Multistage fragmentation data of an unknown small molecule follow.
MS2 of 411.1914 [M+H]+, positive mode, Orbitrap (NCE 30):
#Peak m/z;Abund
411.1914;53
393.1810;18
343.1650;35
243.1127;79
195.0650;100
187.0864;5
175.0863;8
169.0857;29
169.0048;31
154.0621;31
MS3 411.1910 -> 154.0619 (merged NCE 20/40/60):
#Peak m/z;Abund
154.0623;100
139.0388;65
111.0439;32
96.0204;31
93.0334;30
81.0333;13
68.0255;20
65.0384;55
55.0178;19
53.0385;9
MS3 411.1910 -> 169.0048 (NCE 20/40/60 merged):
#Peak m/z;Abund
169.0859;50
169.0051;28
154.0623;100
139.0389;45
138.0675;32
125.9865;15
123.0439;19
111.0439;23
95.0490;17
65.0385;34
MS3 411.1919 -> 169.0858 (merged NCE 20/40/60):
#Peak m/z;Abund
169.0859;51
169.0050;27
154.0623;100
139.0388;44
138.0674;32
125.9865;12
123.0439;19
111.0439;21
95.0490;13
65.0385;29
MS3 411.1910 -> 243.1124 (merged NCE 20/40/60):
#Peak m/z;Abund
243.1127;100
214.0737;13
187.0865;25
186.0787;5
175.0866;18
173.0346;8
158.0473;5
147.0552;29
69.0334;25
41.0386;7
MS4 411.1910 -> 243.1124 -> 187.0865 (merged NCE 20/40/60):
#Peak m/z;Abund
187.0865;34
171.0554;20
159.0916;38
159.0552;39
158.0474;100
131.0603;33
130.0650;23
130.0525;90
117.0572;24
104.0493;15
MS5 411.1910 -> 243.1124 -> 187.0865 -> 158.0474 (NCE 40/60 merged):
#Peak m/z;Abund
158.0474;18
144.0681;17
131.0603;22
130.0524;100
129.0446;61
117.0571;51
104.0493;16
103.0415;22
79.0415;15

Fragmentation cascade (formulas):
C23H27N2O5+ -(C15H17N2O2)-> C8H10O3+
C23H27N2O5+ -(C14H14N2O2)-> C9H13O3+
C23H27N2O5+ -(C9H12O3)-> C14H15N2O2+ -(C3H4O)-> C11H11N2O+ -(C2H5)-> C9H6N2O+
{"formula": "C23H26N2O5", "smiles": "COc1cc(C(=O)Nc2ccc3c(c2)N(C(=O)C2CC2)CCC3)cc(OC)c1OC"}
